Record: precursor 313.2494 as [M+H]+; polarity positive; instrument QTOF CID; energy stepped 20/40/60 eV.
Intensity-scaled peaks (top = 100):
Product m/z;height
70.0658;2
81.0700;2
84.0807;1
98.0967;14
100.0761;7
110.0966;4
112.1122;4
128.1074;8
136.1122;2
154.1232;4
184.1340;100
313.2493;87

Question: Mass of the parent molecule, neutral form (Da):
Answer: 312.2413
Question: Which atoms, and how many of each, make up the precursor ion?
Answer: C17H33N2O3+
Question: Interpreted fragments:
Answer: 184.1340 C10H18NO2+; 128.1074 C7H14NO+; 110.0966 C7H12N+; 100.0761 C5H10NO+; 98.0967 C6H12N+
Question: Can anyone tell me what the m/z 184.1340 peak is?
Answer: C10H18NO2+
Question: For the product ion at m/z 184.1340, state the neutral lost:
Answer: C7H15NO
Question: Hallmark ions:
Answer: 100.0761 = methylene-morpholinium
Question: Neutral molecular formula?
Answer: C17H32N2O3
Question: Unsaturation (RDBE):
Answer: 3
Question: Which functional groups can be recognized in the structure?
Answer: alcohol, methoxy, secondary amine, tertiary amine, morpholine
Question: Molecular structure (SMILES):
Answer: COC1(C(C)NCC2(CO)COCC3(CCC3)N2C)CCC1
